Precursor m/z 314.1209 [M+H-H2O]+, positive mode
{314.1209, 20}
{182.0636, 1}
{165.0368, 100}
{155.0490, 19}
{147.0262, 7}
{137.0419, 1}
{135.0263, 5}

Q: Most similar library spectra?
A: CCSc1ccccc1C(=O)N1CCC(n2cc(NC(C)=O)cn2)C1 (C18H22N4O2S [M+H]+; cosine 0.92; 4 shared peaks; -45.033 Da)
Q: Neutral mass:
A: 331.1242
Q: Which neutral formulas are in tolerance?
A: C18H21NO3S (-0.1 ppm), C12H20F3NO6 (-0.3 ppm), C16H15F2N5O (-0.8 ppm), C11H21N7OS2 (-2.2 ppm), C12H24Cl2FN3O2 (+3.7 ppm); 27 CHNOPSFCl formulas within 5 ppm
Q: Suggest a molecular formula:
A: C18H21NO3S
Q: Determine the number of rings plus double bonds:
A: 9
Q: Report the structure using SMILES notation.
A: CCSc1ccccc1C(=O)NCC1(O)CCCc2occc21
Q: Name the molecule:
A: 2-(ethylsulfanyl)-N-[(4-hydroxy-4,5,6,7-tetrahydro-1-benzofuran-4-yl)methyl]benzamide
Q: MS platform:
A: Orbitrap ID-X
Q: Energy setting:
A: 20% (normalized)
